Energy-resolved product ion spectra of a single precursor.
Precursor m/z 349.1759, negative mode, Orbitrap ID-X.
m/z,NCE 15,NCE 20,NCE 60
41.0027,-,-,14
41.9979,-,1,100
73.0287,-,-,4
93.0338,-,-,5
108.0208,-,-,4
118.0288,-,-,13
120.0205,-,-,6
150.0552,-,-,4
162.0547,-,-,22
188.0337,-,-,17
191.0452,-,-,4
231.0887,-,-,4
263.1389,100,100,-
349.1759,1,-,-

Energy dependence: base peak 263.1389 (C14H19N2O3-) at low CE -> 41.9979 (CNO-) at high CE.
{"adduct": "[M-H]-", "fragments": "263.1389 C14H19N2O3-, 188.0337 C10H6NO3-, 162.0547 C9H8NO2-, 118.0288 C7H4NO-, 41.9979 CNO-, 41.0027 C2HO-", "formula": "C18H26N2O5", "smiles": "O=C(CCNC(=O)C(CC(C)C)NC(=O)c1ccc(OC)cc1)OC"}
